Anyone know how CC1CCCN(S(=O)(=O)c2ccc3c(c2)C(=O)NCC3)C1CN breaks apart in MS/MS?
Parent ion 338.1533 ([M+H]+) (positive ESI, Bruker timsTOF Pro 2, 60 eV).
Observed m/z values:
82.0655[2] "C5H8N+"
91.0547[34] "C7H7+"
96.0809[4] "C6H10N+"
98.0969[16] "C6H12N+"
117.0575[18] "C8H7N+"
118.0654[100] "C8H8N+"
119.0490[2] "C8H7O+"
146.0605[73] "C9H8NO+"
